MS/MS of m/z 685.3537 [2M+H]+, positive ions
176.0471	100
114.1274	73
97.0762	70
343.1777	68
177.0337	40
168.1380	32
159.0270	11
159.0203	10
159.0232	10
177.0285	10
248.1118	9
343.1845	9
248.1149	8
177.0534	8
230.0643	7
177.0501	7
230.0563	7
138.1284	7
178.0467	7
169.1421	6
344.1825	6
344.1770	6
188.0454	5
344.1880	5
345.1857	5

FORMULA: C15H26N4O3S
SMILES: C(=O)(CCNS(=O)(=O)c1cn(C)c(C)n1)N1CCCCC1CC
NAME: N-[3-(2-ethylpiperidin-1-yl)-3-oxopropyl]-1,2-dimethyl-1H-imidazole-4-sulfonamide
INSTRUMENT: Bruker timsTOF Pro 2
COLLISION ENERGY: 60 eV
CCS: 251.5
